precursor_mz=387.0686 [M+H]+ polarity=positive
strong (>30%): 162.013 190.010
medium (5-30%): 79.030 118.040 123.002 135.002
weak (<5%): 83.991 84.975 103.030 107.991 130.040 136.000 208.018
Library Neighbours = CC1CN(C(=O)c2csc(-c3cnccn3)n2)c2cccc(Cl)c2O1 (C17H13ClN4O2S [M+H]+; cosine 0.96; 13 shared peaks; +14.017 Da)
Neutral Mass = 386.0604
Formula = C18H15ClN4O2S
Groups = amide, benzene ring, thiazole, aryl chloride
Smiles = CCC1CN(C(=O)c2csc(-c3cnccn3)n2)c2cccc(Cl)c2O1
Instrument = Bruker timsTOF Pro 2
Collision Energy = 60 eV
Ccs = 188.8
